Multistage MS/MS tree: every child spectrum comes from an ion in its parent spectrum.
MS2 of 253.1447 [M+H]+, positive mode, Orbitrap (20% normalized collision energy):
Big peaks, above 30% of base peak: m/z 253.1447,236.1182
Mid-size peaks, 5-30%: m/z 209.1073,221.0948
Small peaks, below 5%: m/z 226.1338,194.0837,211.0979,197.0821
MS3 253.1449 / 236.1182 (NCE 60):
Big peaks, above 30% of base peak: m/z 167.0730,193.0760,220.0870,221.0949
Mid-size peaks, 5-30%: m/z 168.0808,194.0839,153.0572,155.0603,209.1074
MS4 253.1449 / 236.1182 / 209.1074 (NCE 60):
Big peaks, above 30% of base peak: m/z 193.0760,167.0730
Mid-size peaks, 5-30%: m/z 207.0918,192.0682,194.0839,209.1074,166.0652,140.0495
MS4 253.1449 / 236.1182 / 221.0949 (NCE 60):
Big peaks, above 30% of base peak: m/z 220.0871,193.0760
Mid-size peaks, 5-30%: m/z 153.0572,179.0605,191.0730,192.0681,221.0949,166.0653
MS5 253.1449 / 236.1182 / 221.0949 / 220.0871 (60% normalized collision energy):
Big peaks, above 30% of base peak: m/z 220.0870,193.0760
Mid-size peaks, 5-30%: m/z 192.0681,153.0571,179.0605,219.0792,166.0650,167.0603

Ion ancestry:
C15H17N4+, minus H3N gives C15H14N3+, minus CHN gives C14H13N2+
C15H17N4+, minus H3N gives C15H14N3+, minus CH3 gives C14H11N3+, minus H gives C14H10N3+
formula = C15H16N4
smiles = CC1CCN(c2cccc(-n3cccn3)c2C#N)C1
